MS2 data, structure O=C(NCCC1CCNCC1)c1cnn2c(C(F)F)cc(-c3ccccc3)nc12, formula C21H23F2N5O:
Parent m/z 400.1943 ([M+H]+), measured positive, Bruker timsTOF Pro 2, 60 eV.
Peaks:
> (112.113) 4
> (133.045) 7
> (140.050) 11
> (160.057) 11
> (165.051) 3
> (193.064) 3
> (194.071) 2
> (197.052) 4
> (217.058) 4
> (224.062) 5
> (244.069) 16
> (272.064) 100
CCS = 200.0
